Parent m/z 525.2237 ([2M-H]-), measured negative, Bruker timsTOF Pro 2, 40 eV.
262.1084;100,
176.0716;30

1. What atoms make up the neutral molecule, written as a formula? C14H17NO4
2. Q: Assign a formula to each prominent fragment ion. 262.1084 C14H16NO4-; 176.0716 C10H10NO2-
3. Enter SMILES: CC(CNC(=O)c1ccc2c(c1)CCOC2)C(=O)O
